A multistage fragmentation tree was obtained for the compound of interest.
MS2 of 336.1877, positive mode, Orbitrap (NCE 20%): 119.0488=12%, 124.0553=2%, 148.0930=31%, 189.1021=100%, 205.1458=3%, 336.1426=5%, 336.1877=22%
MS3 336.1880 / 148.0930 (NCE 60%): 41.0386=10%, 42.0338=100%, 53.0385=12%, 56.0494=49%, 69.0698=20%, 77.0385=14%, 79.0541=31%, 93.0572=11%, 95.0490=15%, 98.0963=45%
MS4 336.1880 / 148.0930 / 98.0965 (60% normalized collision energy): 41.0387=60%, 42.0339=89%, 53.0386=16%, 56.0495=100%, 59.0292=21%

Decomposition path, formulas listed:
C18H24F2N3O+, minus C11H12N2O gives C7H12F2N+, minus CF2 gives C6H12N+
{"adduct": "[M+H]+", "formula": "C18H23F2N3O", "smiles": "O=C(NCC1Cc2ccccc2CN1)N1CCC2(CC1)CC2(F)F"}
